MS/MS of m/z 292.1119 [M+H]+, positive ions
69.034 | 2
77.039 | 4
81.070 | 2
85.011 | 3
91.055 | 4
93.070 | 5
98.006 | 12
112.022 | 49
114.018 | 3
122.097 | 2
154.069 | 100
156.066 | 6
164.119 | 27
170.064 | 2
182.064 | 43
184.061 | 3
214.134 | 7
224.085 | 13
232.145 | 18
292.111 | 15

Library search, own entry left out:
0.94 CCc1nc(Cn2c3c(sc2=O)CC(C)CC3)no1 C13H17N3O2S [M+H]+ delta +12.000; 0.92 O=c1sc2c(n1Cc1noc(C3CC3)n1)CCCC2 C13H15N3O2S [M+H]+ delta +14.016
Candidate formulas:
C14H17N3O2S (+1.6 ppm), C11H18FN3O3S (-2.3 ppm), C13H19ClFNO3 (+3.0 ppm), C19H14FNO (-4.5 ppm), C8H19F2N3O4S (-6.2 ppm); 36 CHNOPSFCl formulas within 10 ppm
Determine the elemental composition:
C14H17N3O2S
What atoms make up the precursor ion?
C14H18N3O2S+
Note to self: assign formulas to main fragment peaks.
224.085 C10H14N3OS+; 182.064 C9H12NOS+; 154.069 C8H12NS+; 112.022 C5H6NS+; 98.006 C4H4NS+
Q: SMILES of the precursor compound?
C(c1noc(C2CC2)n1)n1c2c(sc1=O)CC(C)CC2
State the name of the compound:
3-[(5-cyclopropyl-1,2,4-oxadiazol-3-yl)methyl]-6-methyl-2,3,4,5,6,7-hexahydro-1,3-benzothiazol-2-one
Instrument:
Bruker timsTOF Pro 2
Collision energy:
stepped 20/40/60 eV
Collision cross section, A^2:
165.7
